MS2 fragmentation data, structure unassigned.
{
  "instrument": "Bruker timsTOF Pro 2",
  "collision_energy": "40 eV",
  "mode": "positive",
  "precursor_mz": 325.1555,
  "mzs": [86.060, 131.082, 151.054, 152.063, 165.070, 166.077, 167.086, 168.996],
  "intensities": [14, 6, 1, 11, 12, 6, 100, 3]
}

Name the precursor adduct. [M+H]+
What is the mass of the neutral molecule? 324.1474
Which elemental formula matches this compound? C19H20N2O3
What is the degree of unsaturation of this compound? 11
Notes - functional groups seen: amide, benzene ring, morpholine
Assigned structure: NC(=O)C1CN(C(=O)C(c2ccccc2)c2ccccc2)CCO1
What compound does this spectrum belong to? 4-(2,2-diphenylacetyl)morpholine-2-carboxamide
